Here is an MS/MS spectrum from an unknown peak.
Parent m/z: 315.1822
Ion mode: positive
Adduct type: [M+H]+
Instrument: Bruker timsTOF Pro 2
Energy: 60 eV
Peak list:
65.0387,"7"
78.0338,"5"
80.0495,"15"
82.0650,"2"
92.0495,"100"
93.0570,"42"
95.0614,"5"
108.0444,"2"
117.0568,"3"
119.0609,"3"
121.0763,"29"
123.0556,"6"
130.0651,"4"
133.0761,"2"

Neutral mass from [M+H]+: 315.1822 - 1.0073 = 314.1749 Da.
Candidates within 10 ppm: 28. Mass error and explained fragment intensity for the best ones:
C10H22N10S -0.1 ppm, 98%
C17H22N4O2 +2.1 ppm, 100%
C10H19FN10O +7.0 ppm, 100%
Candidates C17H22N4O2 and C10H19FN10O share identical fragment coverage; final call C17H22N4O2 (+2.1 ppm, RDBE 9).
My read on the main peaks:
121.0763 C7H9N2+, loss of C10H14N2O2
93.0570 C6H7N+, loss of C11H16N3O2
92.0495 C6H6N+, loss of C11H17N3O2
80.0495 C5H6N+, loss of C12H17N3O2
65.0387 C5H5+, loss of C12H18N4O2
Each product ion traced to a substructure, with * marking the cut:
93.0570 *Cc1ccccn1
92.0495 *Cc1ccccn1
80.0495 *c1ccccn1
So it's COC1(c2nc(C3CC3)no2)CCN(Cc2ccccn2)CC1, which fits C17H22N4O2.
